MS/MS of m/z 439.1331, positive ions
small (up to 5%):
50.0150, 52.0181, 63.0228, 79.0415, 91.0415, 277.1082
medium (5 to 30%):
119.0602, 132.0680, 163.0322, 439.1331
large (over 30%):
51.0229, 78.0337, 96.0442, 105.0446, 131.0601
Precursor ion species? [M+H]+. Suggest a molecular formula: C24H18N6OS. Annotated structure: COc1ccc(-c2nc3ccccc3c3nnc(SCc4cn5ccccc5n4)n23)cc1. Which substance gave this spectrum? 3-[({IMIDAZO[1,2-A]PYRIDIN-2-YL}METHYL)SULFANYL]-5-(4-METHOXYPHENYL)-[1,2,4]TRIAZOLO[4,3-C]QUINAZOLINE. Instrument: Orbitrap ID-X, MSn scans merged into one pseudo-MS2. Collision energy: merged NCE 20/40/45/60.
